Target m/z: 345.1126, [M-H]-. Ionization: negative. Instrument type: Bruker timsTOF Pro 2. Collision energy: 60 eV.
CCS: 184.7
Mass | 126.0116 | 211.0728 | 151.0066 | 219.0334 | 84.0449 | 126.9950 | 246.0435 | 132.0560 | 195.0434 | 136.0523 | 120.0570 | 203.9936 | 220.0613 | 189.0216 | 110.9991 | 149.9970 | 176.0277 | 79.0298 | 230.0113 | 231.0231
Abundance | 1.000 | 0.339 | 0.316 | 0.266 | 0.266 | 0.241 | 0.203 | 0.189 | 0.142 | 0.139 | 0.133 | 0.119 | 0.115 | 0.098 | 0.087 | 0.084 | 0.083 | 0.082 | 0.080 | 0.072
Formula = C17H19ClN4O2
Smiles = Cc1nn(-c2ccc(Cl)cc2)c(NC(=O)CN2CCCC2=O)c1C
